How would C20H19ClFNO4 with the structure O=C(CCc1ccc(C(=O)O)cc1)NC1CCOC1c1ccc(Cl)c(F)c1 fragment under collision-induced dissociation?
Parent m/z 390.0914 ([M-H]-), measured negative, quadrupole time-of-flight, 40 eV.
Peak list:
108.9851  7, 123.0267  7, 128.9911  100, 148.0771  10, 159.0043  7, 316.0952  7
